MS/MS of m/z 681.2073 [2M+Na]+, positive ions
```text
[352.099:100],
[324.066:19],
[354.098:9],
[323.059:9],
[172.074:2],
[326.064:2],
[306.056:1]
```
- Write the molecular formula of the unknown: C18H19NO3S
- Label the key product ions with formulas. 352.099 C18H19NNaO3S+; 324.066 C16H15NNaO3S+
- What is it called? 2-(ethanesulfinyl)-N-[(1R,2S)-2-hydroxy-2,3-dihydro-1H-inden-1-yl]benzamide
- Write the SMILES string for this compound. CCS(=O)c1ccccc1C(=O)NC1c2ccccc2CC1O
- Which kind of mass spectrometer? Bruker timsTOF Pro 2
- Energy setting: 40 eV
- Collision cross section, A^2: 252.2
